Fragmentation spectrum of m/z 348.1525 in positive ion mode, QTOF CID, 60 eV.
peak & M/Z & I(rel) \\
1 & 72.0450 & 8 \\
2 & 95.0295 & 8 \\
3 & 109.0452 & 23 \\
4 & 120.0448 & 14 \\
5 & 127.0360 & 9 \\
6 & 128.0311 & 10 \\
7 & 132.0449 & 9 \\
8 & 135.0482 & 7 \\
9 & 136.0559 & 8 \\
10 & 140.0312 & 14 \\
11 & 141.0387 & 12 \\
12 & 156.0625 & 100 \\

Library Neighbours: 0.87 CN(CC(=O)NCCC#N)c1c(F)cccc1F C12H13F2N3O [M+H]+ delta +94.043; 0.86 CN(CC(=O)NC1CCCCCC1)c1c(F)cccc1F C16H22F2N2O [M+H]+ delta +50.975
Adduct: [M+H]+
Formula: C18H19F2N3O2
Fragments: 156.0625 C8H8F2N+, 141.0387 C7H5F2N+, 140.0312 C7H4F2N+, 132.0449 C8H6NO+, 128.0311 C6H4F2N+, 127.0360 C7H5F2+, 120.0448 C7H6NO+, 109.0452 C7H6F+
Smiles: CN(C)C(=O)c1ccc(NC(=O)CN(C)c2c(F)cccc2F)cc1
